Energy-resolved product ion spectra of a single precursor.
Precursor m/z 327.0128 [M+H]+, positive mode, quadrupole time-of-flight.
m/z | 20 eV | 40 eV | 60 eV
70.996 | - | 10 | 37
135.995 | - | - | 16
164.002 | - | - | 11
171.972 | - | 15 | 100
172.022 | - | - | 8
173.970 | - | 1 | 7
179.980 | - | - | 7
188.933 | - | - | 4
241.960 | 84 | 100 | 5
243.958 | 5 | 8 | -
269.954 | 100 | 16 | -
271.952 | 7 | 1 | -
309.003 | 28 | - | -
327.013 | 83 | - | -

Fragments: 309.003 C14H11Cl2N2S+, 269.954 C11H6Cl2NOS+, 241.960 C10H6Cl2NS+
Formula: C14H12Cl2N2OS
Name: N-cyclopropyl-2-[2-(2,4-dichlorophenyl)-1,3-thiazol-4-yl]acetamide
Smiles: O=C(Cc1csc(-c2ccc(Cl)cc2Cl)n1)NC1CC1
